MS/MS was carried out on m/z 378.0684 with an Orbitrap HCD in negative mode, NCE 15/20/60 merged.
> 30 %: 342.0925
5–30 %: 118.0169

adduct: [M+Cl]-
neutral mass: 343.0991
formula: C17H17N3O3S
fragments: 342.0925 C17H16N3O3S-
smiles: Cc1ccc2c(c1)CCC2NS(=O)(=O)c1cnc2onc(C)c2c1
